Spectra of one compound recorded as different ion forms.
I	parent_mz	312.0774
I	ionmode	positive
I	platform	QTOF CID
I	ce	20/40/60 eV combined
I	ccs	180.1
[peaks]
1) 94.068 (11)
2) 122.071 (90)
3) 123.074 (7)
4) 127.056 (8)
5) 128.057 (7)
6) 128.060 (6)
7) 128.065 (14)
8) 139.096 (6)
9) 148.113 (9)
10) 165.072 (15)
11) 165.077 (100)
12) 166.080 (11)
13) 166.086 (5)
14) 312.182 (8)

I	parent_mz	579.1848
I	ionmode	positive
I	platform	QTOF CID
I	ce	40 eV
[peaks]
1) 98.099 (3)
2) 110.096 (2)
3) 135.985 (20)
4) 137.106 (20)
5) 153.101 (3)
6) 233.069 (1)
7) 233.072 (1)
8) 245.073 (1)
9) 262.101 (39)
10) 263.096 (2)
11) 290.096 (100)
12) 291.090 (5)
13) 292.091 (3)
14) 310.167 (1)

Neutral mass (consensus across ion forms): 289.0882 from 312.0774 as [M+Na]+, 289.0888 from 579.1848 as [2M+H]+
Formula: C14H15N3O2S
Fragments: from the [2M+H]+ precursor, 290.096 C14H16N3O2S+, 262.101 C13H16N3OS+, 153.101 C8H13N2O+, 137.106 C8H13N2+, 135.985 C6H2NOS+
Smiles: C1CCC2NC(=O)CN(C(=O)c3cc(C#N)cs3)C2C1
